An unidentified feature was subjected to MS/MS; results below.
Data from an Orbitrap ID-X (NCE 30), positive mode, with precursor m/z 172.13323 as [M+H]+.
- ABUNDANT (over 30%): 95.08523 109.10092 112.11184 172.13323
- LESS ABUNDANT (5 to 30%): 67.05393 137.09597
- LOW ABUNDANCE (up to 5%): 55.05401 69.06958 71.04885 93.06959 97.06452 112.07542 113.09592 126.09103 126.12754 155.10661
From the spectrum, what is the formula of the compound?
C9H17NO2
Elucidated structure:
CC1(C)CCC(C)(CC(=O)O)N1
